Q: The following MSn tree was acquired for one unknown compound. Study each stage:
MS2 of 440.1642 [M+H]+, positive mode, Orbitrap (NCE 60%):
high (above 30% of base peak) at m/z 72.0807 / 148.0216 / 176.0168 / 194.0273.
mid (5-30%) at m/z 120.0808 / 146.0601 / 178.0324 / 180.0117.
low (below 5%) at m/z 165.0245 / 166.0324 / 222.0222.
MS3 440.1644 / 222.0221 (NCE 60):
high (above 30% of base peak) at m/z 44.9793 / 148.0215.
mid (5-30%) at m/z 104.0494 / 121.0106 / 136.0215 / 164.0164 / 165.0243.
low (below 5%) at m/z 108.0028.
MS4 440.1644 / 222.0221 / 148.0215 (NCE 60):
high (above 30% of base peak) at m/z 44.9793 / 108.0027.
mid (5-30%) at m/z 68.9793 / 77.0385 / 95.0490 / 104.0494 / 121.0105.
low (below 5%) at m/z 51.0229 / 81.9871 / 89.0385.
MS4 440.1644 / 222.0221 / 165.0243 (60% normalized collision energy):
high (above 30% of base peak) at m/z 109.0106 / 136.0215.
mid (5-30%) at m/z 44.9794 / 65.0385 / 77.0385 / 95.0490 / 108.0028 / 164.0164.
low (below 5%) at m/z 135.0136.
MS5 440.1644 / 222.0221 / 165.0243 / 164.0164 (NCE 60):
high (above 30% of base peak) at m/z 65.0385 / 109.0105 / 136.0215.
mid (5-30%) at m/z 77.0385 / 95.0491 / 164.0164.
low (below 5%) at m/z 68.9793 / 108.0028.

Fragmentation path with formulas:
C23H26N3O4S+, minus C13H18N2O gives C10H8NO3S+, minus C2H2O3 gives C8H6NS+
C23H26N3O4S+, minus C13H18N2O gives C10H8NO3S+, minus C2HO2 gives C8H7NOS+, minus H gives C8H6NOS+
1. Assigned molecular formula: C23H25N3O4S
2. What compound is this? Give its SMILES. O=C(NC(Cc1ccccc1)C(=O)N1CCCC1)C(O)C(O)c1nc2ccccc2s1
